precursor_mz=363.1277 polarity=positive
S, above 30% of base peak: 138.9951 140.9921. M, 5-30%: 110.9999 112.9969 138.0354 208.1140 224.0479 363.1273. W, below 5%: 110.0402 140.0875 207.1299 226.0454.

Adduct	[M+H]+
Formula	C19H20ClFN2O2
Smiles	CCN(C(=O)CCCNC(=O)c1ccc(Cl)cc1)c1ccc(F)cc1
Instrument	Bruker timsTOF Pro 2
Collision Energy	stepped 20/40/60 eV
Ccs	188.5
